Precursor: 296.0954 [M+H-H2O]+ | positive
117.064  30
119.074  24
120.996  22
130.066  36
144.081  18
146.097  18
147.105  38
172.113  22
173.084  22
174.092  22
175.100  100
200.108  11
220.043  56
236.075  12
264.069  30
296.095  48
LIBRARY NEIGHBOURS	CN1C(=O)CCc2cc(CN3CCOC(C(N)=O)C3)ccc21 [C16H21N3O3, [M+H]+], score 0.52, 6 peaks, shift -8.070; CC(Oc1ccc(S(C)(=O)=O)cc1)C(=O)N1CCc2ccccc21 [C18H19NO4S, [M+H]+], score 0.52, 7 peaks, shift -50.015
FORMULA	C14H19NO5S
RDBE	6
SMILES	COCCS(=O)(=O)Nc1cc2c(cc1C(=O)O)CCCC2
INSTRUMENT	Bruker timsTOF Pro 2
COLLISION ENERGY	stepped 20/40/60 eV
CCS	168.9
